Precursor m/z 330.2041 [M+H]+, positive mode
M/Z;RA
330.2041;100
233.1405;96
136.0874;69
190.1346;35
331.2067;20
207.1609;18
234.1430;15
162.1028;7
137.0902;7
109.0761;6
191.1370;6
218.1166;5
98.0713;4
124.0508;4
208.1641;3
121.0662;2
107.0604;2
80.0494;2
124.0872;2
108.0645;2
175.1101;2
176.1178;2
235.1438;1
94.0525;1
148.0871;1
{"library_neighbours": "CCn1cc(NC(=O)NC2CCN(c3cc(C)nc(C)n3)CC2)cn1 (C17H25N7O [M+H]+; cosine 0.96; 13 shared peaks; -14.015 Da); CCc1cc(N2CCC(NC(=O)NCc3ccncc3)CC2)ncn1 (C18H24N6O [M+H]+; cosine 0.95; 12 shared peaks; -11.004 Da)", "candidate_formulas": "C16H23N7O (+1.3 ppm), C10H25F2N7O3 (-5.7 ppm), C15H30F3NOS (-9.7 ppm); 23 CHNOPSFCl formulas within 10 ppm", "formula": "C16H23N7O", "smiles": "CCc1cc(N2CCC(NC(=O)Nc3cnn(C)c3)CC2)ncn1", "instrument": "Bruker timsTOF Pro 2", "collision_energy": "stepped 20/40/60 eV", "ccs": "187.9"}
